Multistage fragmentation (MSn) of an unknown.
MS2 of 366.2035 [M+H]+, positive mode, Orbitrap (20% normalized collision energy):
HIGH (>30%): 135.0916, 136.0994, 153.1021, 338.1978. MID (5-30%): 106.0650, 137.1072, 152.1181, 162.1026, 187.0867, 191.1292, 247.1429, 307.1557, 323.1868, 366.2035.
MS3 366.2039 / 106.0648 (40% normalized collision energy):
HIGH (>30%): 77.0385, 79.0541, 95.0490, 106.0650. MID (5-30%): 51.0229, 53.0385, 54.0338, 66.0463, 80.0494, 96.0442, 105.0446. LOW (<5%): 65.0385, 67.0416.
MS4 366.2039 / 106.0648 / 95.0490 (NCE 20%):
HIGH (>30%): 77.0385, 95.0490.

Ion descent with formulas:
C19H24N7O+, minus C12H16N6O gives C7H8N+
- Chemical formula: C19H23N7O
- Tentative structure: Cc1nnnn1C(Cc1ccccc1)C(=O)NCc1cccc(N(C)C)n1
